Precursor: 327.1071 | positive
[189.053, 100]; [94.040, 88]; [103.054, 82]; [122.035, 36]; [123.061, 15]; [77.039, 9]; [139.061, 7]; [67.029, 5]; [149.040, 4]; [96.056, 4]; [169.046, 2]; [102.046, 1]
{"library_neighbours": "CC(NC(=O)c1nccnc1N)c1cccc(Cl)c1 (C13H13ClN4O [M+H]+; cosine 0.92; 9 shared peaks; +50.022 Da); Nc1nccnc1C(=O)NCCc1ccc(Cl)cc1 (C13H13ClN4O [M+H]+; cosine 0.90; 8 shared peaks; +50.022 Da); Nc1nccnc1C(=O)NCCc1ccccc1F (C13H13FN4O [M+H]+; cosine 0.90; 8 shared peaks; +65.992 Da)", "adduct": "[M+H]+", "formula": "C14H13F3N4O2", "diagnostic_ions": "77.039 = phenyl", "groups": "amide, benzene ring, trifluoromethyl", "smiles": "CC(NC(=O)c1nccnc1N)c1ccc(OC(F)(F)F)cc1", "instrument": "Bruker timsTOF Pro 2", "collision_energy": "40 eV", "ccs": "181.6"}
